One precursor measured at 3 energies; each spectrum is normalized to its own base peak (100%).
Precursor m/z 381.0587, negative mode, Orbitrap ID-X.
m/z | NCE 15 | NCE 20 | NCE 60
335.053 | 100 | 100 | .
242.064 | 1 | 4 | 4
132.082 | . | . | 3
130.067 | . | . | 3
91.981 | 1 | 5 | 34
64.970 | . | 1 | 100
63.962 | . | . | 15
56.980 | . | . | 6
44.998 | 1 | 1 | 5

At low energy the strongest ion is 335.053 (C15H15N2O3S2-), but at high energy 64.970 (HO2S-) outgrows it.
{"adduct": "[M+HCOO]-", "formula": "C15H16N2O3S2", "smiles": "c1(S(=O)(=O)NC)csc(C(=O)N2CCc3cccc(C)c32)c1"}
